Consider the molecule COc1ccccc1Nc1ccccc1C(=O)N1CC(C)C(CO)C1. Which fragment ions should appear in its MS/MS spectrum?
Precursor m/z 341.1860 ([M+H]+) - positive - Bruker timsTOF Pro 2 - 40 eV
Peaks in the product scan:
**s above 30% of base peak** 211.063 [C13H9NO2+] / 226.087 [C14H12NO2+]
**m 5-30%** 183.068 [C12H9NO+]
